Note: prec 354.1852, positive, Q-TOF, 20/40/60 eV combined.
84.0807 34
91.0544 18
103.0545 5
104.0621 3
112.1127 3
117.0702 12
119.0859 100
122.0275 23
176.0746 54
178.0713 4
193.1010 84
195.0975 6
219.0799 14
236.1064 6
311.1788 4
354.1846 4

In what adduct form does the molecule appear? [M+H]+. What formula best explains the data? C17H27N3O3S. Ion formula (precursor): C17H28N3O3S+. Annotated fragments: 236.1064 C8H18N3O3S+; 219.0799 C8H15N2O3S+; 176.0746 C7H14NO2S+; 122.0275 C3H8NO2S+; 119.0859 C9H11+; 117.0702 C9H9+; 91.0544 C7H7+; 84.0807 C5H10N+. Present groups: sulfonamide; urea; benzene ring; piperidine. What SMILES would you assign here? CCS(=O)(=O)N1CCC(NC(=O)NC(C)c2ccccc2C)CC1.
